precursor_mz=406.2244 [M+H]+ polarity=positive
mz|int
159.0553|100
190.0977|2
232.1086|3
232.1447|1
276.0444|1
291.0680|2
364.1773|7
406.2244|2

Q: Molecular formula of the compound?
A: C23H27N5O2
Q: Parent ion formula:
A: C23H28N5O2+
Q: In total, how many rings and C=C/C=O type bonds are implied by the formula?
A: 13
Q: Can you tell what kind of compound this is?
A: Piperidines / N-acylpiperidines
Q: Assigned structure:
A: Cc1nc2ccc(C(=O)N3CCC4(CC3)CC(=O)c3c(cnn3C(C)C)C4)cc2[nH]1
Q: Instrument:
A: Orbitrap ID-X
Q: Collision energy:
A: NCE 45%
